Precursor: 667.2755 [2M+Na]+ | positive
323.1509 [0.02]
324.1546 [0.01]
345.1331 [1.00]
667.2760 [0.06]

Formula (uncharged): C18H18N4O2
Interpreted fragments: 345.1331 C18H18N4NaO2+
Instrument: Bruker timsTOF Pro 2
Which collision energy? 20 eV
Collision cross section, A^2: 244.8
